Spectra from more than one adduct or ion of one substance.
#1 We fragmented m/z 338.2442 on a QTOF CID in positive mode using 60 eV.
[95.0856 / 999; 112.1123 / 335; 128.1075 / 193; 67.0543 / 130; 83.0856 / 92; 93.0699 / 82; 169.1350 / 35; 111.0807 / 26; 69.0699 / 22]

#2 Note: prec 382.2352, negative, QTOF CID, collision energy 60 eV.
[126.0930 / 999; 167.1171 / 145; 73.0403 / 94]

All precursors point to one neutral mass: 337.2369 from 338.2442 as [M+H]+; 337.2370 from 382.2352 as [M+HCOO]-.
formula: C18H31N3O3
fragments: from the [M+HCOO]- precursor, 167.1171 C9H15N2O-, 126.0930 C7H12NO-, 73.0403 C2H5N2O-
smiles: CC(=O)NCC(=O)NCC1CCC(NC(=O)CC2CCCC2)CC1
